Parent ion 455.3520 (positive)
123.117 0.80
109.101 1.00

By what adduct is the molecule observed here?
[M+H-2H2O]+
Which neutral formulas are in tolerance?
C26H46F4N4 (0.0 ppm), C30H50O5 (+0.1 ppm), C31H54S2 (-1.7 ppm), C31H51FOS (+2.8 ppm); 17 CHNOPSFCl formulas within 5 ppm
Which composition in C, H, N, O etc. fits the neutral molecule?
C30H50O5
Hydrogen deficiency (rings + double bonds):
6
Likely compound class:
Lipids and lipid-like molecules > Prenol lipids > Terpene glycosides
Pathway, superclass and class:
Terpenoids / Triterpenoids
What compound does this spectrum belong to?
Cycloastragenol
Which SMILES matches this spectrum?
C123CCC4(C)C(C5(C)CCC(C(C)(C)O)O5)C(O)CC4(C)C1CC(O)C1C(C)(C)C(O)CCC12C3
Occurs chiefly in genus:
Astragalus
MS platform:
Orbitrap ID-X
Which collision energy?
NCE 30
